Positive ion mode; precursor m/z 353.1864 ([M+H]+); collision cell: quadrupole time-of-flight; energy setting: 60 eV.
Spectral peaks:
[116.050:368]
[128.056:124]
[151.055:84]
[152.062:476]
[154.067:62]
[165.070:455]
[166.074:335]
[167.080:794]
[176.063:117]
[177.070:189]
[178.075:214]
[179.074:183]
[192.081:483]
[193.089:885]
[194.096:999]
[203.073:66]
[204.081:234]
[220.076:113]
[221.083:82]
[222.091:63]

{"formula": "C21H24N2O3", "smiles": "N#Cc1ccccc1COc1cccc(CNCC2(O)CCOCC2)c1", "name": "2-{[3-({[(4-hydroxyoxan-4-yl)methyl]amino}methyl)phenoxy]methyl}benzonitrile"}
